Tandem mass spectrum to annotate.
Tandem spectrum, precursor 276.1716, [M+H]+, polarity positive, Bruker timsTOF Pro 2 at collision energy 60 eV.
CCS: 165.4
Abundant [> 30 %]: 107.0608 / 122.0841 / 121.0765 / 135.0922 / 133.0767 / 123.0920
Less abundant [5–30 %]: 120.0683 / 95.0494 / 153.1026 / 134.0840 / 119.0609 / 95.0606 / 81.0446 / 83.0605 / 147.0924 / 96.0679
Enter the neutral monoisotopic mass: 275.1634. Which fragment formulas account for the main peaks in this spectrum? 122.0841 C7H10N2+, 121.0765 C7H9N2+, 107.0608 C6H7N2+. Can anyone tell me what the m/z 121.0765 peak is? C7H9N2+. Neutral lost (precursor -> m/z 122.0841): C8H12NO2. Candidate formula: C15H21N3O2. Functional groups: amide; imidazole. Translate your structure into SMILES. Cn1ccnc1C1OCCC1CNC(=O)C=C1CCC1. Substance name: 2-cyclobutylidene-N-{[(2R,3S)-2-(1-methyl-1H-imidazol-2-yl)oxolan-3-yl]methyl}acetamide.
